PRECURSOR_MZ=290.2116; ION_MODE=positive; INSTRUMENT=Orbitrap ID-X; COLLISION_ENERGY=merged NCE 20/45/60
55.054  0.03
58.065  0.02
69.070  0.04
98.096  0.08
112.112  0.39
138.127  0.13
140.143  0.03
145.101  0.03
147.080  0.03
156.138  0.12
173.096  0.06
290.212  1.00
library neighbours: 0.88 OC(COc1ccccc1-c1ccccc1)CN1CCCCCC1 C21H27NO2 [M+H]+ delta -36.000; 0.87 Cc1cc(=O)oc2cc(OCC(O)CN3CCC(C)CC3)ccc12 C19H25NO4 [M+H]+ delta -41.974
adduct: [M+H]+
formula: C18H27NO2
precursor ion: C18H28NO2+
smiles: CC1CCCN(CC(O)COc2ccc3c(c2)CCC3)C1
